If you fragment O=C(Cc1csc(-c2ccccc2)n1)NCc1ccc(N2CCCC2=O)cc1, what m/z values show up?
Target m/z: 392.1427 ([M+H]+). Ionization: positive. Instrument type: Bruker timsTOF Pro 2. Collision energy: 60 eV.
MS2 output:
S (> 30 %): [174.092 / 106.066]
M (5–30 %): [131.086 / 119.073 / 146.097 / 118.065 / 144.081]
W (≤ 5 %): [91.054 / 145.088 / 174.037 / 129.071]
CCS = 191.4
